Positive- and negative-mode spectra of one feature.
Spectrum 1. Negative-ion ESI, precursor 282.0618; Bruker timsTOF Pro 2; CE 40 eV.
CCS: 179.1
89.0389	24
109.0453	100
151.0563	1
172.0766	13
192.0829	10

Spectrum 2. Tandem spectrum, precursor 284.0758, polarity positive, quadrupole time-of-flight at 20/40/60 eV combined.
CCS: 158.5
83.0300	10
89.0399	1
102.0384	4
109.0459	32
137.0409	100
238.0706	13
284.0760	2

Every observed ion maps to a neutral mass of 283.0691 from 282.0618 as [M-H]-; 283.0685 from 284.0758 as [M+H]+.
1. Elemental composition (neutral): C13H14FNO3S
2. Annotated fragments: from the [M-H]- precursor, 192.0829 C11H11FNO-; 172.0766 C11H10NO-; 109.0453 C7H6F-; 89.0389 C7H5-
3. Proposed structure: Cc1ccc(F)c(C(=O)NC2(C(=O)O)CCSC2)c1
